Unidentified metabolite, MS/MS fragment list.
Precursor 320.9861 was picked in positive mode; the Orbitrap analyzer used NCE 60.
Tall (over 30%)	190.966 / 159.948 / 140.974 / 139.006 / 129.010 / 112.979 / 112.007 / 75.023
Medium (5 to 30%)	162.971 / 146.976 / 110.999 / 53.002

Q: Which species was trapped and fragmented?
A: [M+H]+
Q: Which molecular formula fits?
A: C11H10Cl2N2O3S
Q: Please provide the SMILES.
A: COc1cc(Cl)c(S(=O)(=O)n2ccc(C)n2)cc1Cl
